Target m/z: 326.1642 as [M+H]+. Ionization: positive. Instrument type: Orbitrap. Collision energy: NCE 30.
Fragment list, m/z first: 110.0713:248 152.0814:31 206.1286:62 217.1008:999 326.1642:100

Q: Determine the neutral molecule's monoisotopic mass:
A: 325.1572
Q: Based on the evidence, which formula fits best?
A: C14H23N5O2S
Q: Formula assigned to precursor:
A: C14H24N5O2S+
Q: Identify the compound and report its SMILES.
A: O=S(=O)(NC1CCCN(Cc2nnc3n2CCC3)C1)C1CC1
